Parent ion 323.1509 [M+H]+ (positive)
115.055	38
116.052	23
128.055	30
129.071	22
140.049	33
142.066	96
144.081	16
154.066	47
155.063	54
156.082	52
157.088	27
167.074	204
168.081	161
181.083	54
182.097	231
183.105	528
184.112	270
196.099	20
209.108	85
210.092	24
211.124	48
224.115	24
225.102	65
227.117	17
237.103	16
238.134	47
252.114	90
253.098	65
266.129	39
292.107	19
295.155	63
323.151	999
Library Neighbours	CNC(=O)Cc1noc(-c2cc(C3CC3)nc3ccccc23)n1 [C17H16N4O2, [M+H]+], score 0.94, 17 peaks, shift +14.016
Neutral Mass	322.1430
Candidate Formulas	C9H20FN8O2P (+1.7 ppm), C18H18N4O2 (+2.0 ppm), C13H19ClN8 (+4.7 ppm), C11H23N4O5P (+9.4 ppm); 39 CHNOPSFCl formulas within 10 ppm
Formula	C18H18N4O2
Fragments	184.112 C13H14N+, 183.105 C13H13N+, 182.097 C13H12N+
Rdbe	12
Groups	amide, benzene ring, pyridine
Smiles	c1c(C2CC2)nc2ccc(C)cc2c1-c1nc(CC(=O)NC)no1
Instrument	Bruker timsTOF Pro 2
Collision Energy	stepped 20/40/60 eV
Ccs	182.7
